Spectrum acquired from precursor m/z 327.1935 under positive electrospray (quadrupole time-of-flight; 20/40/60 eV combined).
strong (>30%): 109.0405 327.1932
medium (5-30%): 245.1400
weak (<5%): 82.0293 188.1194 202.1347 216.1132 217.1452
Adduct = [M+H]+
Neutral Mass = 326.1855
Candidate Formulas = C14H23FN6O2 (-1.3 ppm), C17H22N6O (+2.2 ppm), C21H26O3 (-6.0 ppm), C15H32Cl2N2O (-9.0 ppm); 33 CHNOPSFCl formulas within 10 ppm
Formula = C17H22N6O
Groups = amide; pyrrolidine; pyrazole
Smiles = Cn1cc(C(=O)N2CC(c3nc(C4CC4)n[nH]3)C(C3CC3)C2)cn1
Name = 3-cyclopropyl-5-[(3R,4R)-4-cyclopropyl-1-(1-methyl-1H-pyrazole-4-carbonyl)pyrrolidin-3-yl]-1H-1,2,4-triazole
